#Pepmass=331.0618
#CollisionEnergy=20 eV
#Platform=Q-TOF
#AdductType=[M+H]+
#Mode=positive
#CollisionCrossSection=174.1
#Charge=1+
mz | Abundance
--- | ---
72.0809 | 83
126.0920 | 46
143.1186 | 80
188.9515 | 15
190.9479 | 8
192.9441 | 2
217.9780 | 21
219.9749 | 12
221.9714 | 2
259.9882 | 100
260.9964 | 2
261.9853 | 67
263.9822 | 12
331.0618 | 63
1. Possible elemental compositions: C14H16Cl2N2O3 (+2.2 ppm), C12H21Cl2O4P (-2.8 ppm), C18H16ClO2P (-9.5 ppm), C13H12F6OS (+9.8 ppm); 104 CHNOPSFCl formulas within 10 ppm
2. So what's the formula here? C14H16Cl2N2O3
3. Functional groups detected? amide; phenol; benzene ring; pyrrolidine; aryl chloride
4. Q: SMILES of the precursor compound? c1(O)c(C(=O)NCCC(=O)N2CCCC2)ccc(Cl)c1Cl
